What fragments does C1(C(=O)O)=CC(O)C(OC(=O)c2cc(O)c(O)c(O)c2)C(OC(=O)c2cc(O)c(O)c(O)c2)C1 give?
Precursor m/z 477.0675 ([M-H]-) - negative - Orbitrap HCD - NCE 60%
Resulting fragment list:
125.0242(999) [C6H5O3-] 169.0142(320) [C7H5O5-] 93.0344(92) [C6H5O-] 124.0165(64) [C6H4O3-] 137.0243(43) [C7H5O3-] 97.0293(29) [C5H5O2-] 111.0450(28) [C6H7O2-] 81.0343(28) [C5H5O-]
